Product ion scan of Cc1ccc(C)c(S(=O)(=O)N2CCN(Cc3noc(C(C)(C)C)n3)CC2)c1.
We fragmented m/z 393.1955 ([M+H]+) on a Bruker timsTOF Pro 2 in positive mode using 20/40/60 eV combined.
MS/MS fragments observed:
68.050 2 C4H6N+
82.053 2 C4H6N2+
83.060 5 C4H7N2+
97.076 31 C5H9N2+
105.070 13 C8H9+
267.117 100 C13H19N2O2S+
269.114 6
393.196 23 C19H29N4O3S+
Collision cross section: 198.9
